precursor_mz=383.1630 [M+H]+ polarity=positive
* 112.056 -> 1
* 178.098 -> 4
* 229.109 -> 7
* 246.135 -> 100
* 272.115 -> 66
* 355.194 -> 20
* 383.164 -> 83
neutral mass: 382.1554
formula: C19H19FN6O2
smiles: Cc1noc(-c2cccnc2N2CCC(NC(=O)Nc3ccc(F)cc3)C2)n1
instrument: Bruker timsTOF Pro 2
collision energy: 20 eV
ccs: 197.5
